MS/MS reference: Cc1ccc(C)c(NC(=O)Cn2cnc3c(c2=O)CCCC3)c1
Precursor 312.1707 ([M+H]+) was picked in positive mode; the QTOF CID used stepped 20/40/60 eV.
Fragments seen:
95.0607 (10), 124.0763 (7), 134.0969 (17), 151.0873 (81), 163.0877 (7), 312.1711 (100)
CCS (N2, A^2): 179.0
